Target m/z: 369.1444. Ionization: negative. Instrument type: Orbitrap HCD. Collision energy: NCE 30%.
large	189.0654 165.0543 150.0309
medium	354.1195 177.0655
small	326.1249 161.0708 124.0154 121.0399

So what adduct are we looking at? [M-H]-
Proposed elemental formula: C20H22N2O5
Deduced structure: COc1ccc(C(=O)CCNc2ccc3c(c2)OC(C)C(=O)N3)cc1OC
